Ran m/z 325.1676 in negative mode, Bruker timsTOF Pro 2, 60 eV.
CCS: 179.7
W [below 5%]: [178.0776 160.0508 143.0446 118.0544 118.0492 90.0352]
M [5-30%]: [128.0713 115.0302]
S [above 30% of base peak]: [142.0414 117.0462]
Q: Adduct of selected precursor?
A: [M-H]-
Q: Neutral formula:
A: C18H22N4O2
Q: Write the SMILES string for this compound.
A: O=C(NC1(C(=O)NCC2CC2)CCCC1)c1cccc2cn[nH]c12
